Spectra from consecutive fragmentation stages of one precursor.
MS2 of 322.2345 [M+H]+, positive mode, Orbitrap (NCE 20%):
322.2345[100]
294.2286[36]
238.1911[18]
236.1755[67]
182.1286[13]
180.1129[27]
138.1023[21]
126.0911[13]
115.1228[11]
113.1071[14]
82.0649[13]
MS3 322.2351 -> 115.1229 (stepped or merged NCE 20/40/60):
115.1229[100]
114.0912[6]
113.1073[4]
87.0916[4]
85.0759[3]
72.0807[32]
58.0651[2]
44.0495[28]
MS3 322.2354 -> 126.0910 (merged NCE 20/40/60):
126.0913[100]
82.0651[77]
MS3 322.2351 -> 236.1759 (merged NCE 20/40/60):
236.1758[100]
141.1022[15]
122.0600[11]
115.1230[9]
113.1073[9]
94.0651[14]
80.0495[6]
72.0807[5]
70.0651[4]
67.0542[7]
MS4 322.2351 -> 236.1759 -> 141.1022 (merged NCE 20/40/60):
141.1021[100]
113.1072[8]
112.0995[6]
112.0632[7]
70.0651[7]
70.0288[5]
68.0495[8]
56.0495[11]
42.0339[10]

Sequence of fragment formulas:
C15H28N7O+ -(C9H13N5O)-> C6H15N2+
C15H28N7O+ -(C8H16N6)-> C7H12NO+
C15H28N7O+ -(C2H6N4)-> C13H22N3O+ -(C6H9N)-> C7H13N2O+
Which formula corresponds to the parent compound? C15H27N7O
Top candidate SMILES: CCN1CCN(C(=O)CC2CCN(c3nnnn3C)CC2)CC1
Exam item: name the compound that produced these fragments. 1-(4-ethylpiperazin-1-yl)-2-[1-(1-methyl-1H-1,2,3,4-tetrazol-5-yl)piperidin-4-yl]ethan-1-one
